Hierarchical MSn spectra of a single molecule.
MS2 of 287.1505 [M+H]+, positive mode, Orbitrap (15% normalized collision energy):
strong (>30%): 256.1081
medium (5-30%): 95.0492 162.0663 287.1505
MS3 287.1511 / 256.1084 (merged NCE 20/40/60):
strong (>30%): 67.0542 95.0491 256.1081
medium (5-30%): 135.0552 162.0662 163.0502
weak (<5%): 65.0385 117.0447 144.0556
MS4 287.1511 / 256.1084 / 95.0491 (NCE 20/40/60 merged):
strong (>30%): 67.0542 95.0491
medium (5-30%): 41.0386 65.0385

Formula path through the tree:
C15H19N4O2+, minus CH5N gives C14H14N3O2+, minus C8H7N3O gives C6H7O+
Molecular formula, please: C15H18N4O2
Which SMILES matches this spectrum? n1c(C(=O)NC2CCCC2C(=O)NC)ccc2[nH]ccc12
